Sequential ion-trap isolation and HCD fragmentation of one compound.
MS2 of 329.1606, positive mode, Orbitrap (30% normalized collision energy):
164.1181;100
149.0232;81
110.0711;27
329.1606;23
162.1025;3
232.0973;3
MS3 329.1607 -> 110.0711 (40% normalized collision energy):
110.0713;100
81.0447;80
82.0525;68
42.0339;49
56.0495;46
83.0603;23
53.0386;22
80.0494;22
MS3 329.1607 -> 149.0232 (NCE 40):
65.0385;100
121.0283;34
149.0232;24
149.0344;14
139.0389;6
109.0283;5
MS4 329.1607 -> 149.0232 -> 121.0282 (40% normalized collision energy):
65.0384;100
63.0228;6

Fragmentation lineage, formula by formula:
C17H21N4O3+ -(C12H13NO3)-> C5H8N3+
C17H21N4O3+ -(C9H16N4)-> C8H5O3+ -(CO)-> C7H5O2+
Adduct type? [M+H]+
Assigned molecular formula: C17H20N4O3
Write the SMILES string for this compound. Cc1cc(N2CCC(NC(=O)c3ccc4c(c3)OCO4)CC2)n[nH]1
